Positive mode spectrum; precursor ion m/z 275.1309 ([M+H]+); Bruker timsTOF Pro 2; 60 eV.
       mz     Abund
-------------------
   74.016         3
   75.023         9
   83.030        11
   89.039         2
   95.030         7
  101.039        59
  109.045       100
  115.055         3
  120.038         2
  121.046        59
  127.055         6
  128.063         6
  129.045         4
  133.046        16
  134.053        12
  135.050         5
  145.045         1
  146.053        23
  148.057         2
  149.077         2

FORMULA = C14H15FN4O
SMILES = c1(F)ccc(C2(CNC(=O)Cn3ccnn3)CC2)cc1
